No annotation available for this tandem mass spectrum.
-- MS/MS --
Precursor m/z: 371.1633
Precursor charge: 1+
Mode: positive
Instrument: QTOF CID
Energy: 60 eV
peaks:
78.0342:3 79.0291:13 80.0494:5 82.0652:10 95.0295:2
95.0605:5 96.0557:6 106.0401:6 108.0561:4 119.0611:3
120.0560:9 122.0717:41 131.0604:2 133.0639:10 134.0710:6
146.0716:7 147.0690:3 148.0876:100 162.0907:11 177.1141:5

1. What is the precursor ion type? [M+H]+
2. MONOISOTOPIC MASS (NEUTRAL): 370.1554
3. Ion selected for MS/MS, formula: C18H20FN6O2+
4. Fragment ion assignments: 122.0717 C6H8N3+, 82.0652 C5H8N+, 79.0291 C4H3N2+
5. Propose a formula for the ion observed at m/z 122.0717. C6H8N3+
6. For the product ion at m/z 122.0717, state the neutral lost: C12H12FN3O2
7. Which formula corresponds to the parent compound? C18H19FN6O2
8. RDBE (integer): 12
9. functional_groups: tertiary amine, aniline nitrogen, benzene ring, piperazine, pyrimidine, aryl fluoride
10. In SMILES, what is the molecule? o1nc(COc2ccc(F)cc2)nc1CN1CCN(c2ncccn2)CC1
